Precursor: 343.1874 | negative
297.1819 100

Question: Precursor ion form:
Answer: [M+HCOO]-
Question: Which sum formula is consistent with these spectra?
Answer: C15H26N2O4
Question: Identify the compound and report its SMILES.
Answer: CC(C)(C)C(=O)NCC(=O)N1CCC(CCC(=O)O)CC1
Question: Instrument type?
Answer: Orbitrap ID-X
Question: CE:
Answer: NCE 15
